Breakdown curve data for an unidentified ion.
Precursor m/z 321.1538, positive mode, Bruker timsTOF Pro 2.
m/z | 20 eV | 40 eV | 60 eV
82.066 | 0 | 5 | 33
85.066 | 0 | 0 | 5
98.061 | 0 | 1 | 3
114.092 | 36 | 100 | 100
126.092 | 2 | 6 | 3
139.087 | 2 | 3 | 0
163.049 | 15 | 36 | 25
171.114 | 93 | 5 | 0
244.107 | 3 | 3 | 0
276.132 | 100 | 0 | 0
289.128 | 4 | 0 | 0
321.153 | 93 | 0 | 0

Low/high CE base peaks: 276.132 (C12H17F3N3O+) / 114.092 (C6H12NO+).
ADDUCT: [M+H]+
FRAGMENTS: 276.132 C12H17F3N3O+, 171.114 C8H15N2O2+, 163.049 C6H6F3N2+, 114.092 C6H12NO+, 82.066 C5H8N+
FORMULA: C13H19F3N4O2
SMILES: COCC1(C(N)=O)CCCN1Cc1nccn1CC(F)(F)F
